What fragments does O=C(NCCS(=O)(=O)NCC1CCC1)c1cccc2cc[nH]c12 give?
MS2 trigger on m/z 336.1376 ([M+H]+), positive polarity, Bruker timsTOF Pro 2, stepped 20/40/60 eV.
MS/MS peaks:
144.0450;100%
116.0501;86%
251.0493;67%
143.0610;24%
89.0390;10%
86.0970;10%
187.0872;8%
253.0479;5%
336.1369;2%
